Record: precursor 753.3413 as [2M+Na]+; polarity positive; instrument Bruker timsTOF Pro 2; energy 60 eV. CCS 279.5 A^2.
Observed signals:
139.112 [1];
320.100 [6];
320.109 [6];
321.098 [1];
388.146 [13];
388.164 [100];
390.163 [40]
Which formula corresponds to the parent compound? C20H28ClNO3. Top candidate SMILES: CCCC1(CO)CCN(C(=O)c2cc(Cl)ccc2OC2CCCC2)C1. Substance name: {1-[5-chloro-2-(cyclopentyloxy)benzoyl]-3-propylpyrrolidin-3-yl}methanol.
